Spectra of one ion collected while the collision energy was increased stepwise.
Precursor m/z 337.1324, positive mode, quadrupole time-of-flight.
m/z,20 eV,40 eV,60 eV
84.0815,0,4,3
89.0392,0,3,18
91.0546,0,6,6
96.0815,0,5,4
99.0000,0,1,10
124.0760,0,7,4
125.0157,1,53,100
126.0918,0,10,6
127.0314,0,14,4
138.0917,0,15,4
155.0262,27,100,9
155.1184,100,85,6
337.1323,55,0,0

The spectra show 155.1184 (C8H15N2O+) as the strongest signal at low energy, with 125.0157 (C7H6Cl+) taking its place at high energy.
- Which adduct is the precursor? [M+H]+
- What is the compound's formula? C17H21ClN2O3
- Propose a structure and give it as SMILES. COc1ccc(Cl)cc1CC(=O)N1CCCC2C(=O)N(C)CC21
